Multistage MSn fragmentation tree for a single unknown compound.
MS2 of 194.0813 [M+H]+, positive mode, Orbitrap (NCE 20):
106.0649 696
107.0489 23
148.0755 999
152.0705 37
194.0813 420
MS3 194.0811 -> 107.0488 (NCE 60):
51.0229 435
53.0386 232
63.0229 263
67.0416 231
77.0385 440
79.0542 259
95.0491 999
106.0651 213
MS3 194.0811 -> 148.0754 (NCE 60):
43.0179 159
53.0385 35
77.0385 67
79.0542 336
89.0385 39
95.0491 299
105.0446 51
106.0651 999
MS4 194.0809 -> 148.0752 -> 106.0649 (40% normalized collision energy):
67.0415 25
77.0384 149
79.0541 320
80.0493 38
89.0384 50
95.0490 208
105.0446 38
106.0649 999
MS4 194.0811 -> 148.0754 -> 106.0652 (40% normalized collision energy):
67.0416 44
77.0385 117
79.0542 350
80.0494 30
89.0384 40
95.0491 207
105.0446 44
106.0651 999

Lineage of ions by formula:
C10H12NO3+ -(C3H5NO2)-> C7H7O+
C10H12NO3+ -(CH2O2)-> C9H10NO+ -(C2H2O)-> C7H8N+
C10H12NO3+ -(CH2O2)-> C9H10NO+ -(C2H2O)-> C7H8N+
{"formula": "C10H11NO3", "smiles": "CC(=O)Nc1ccc(CC(=O)O)cc1", "name": "actarit"}
